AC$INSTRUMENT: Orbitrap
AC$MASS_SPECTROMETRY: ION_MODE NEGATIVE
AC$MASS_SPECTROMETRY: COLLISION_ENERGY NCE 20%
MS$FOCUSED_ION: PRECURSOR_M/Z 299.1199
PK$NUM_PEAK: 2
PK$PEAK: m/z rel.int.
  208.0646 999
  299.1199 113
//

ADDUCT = [M-H]-
FORMULA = C20H16N2O
SMILES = c1ccc(COc2ccc(-c3nc4ccccc4[nH]3)cc2)cc1
